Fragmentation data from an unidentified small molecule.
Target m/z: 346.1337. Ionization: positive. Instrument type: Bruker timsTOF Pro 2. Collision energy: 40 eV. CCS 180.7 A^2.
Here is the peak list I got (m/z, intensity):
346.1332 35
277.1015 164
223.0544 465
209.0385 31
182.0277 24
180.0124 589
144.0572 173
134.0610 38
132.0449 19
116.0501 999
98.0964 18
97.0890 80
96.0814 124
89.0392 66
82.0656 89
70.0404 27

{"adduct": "[M+H]+", "neutral_mass": "345.1259", "precursor_ion": "C16H20N5O2S+", "fragments": "223.0544 C10H11N2O2S+, 180.0124 C8H6NO2S+, 116.0501 C8H6N+", "formula": "C16H19N5O2S", "rdbe": "10", "groups": "nitrile; sulfonamide; benzene ring; piperidine", "smiles": "Cc1ccc(C#N)cc1S(=O)(=O)N1CCCC(Cn2cncn2)C1", "name": "4-methyl-3-({3-[(1H-1,2,4-triazol-1-yl)methyl]piperidin-1-yl}sulfonyl)benzonitrile"}
